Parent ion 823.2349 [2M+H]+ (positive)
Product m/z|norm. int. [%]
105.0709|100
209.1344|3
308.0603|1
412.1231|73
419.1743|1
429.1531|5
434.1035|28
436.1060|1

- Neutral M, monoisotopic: 411.1140
- So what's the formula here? C22H21NO5S
- Connectivity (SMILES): Cc1ccc(CN(C(=O)c2cc3ccccc3oc2=O)C2CCS(=O)(=O)C2)cc1
- Instrument: Bruker timsTOF Pro 2
- Energy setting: 20 eV
- CCS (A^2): 280.9
